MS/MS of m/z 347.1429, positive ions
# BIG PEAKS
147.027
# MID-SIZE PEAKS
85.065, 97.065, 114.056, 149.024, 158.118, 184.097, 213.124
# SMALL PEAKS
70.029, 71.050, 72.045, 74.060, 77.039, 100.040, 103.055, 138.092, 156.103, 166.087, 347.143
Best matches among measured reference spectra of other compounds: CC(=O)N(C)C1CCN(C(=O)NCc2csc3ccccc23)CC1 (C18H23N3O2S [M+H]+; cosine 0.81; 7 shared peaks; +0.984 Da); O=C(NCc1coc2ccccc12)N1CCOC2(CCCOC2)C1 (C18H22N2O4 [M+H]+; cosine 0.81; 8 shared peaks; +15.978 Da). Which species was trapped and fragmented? [M+H]+. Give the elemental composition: C18H22N2O3S. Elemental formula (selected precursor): C18H23N2O3S+. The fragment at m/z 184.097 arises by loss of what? C9H9NS. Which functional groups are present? urea, benzene ring, morpholine, thiophene. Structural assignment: O=C(NCc1csc2ccccc12)N1CCOC(C2CCCO2)C1. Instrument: Bruker timsTOF Pro 2. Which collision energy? 20/40/60 eV combined. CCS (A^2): 176.4.
